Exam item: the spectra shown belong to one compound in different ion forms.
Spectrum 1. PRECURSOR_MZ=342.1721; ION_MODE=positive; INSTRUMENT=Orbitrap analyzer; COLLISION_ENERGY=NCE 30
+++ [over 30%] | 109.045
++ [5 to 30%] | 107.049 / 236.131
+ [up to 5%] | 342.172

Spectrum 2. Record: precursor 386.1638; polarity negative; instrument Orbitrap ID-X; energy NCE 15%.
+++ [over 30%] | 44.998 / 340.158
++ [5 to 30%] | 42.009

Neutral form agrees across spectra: 341.1648 from 342.1721 as [M+H]+, 341.1656 from 386.1638 as [M+HCOO]-.
{"formula": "C18H20FN5O", "fragments": "from the [M+H]+ precursor, 109.045 C7H6F+, 107.049 C7H7O+", "smiles": "CCCn1nnnc1NCc1ccccc1OCc1ccc(F)cc1"}
